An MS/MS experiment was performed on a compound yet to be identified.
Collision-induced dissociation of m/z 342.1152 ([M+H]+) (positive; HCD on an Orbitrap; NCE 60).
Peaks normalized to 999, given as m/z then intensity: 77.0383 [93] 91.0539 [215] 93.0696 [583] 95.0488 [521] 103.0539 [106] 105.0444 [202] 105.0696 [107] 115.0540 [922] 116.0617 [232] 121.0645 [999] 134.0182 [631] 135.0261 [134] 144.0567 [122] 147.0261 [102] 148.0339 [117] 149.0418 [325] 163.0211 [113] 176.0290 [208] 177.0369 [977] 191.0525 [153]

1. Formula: C19H19NO3S
2. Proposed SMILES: CC(Oc1ccccc1)C(=O)NCCc1ccc(-c2ccoc2)s1
